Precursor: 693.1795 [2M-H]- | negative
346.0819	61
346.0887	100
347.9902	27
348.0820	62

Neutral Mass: 347.0940
Formula: C16H17N3O4S
Instrument: Bruker timsTOF Pro 2
Collision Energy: 20 eV
Ccs: 251.0
